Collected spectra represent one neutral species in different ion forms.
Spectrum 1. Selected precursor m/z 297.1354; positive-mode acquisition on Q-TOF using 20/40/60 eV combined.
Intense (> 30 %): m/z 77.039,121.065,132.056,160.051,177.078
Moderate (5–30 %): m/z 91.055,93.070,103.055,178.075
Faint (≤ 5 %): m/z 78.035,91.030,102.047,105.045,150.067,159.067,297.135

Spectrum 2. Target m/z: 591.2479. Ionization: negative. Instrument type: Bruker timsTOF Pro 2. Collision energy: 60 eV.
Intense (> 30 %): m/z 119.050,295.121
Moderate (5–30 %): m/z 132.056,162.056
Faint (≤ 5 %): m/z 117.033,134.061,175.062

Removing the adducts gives 296.1281 from 297.1354 as [M+H]+, 296.1276 from 591.2479 as [2M-H]-.
From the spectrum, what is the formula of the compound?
C16H16N4O2
For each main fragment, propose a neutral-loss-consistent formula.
from the [M+H]+ precursor, 177.078 C8H9N4O+, 160.051 C8H6N3O+, 132.056 C7H6N3+, 121.065 C8H9O+, 77.039 C6H5+
Report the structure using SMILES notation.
c1cc(O)cc(C(C)NC(=O)c2ccnc3c2ncn3C)c1
